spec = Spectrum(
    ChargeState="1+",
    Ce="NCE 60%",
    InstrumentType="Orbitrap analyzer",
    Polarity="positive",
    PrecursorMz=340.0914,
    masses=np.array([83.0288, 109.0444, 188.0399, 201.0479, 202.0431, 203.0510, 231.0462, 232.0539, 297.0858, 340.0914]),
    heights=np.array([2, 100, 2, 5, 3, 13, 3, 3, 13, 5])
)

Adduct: [M+H]+
Formula: C18H14FN3OS
Smiles: Cc1cc(C)c2c(n1)sc1c(=O)n(Cc3ccc(F)cc3)cnc12
Name: 3-(4-fluorobenzyl)-7,9-dimethylpyrido[3',2':4,5]thieno[3,2-d]pyrimidin-4(3H)-one
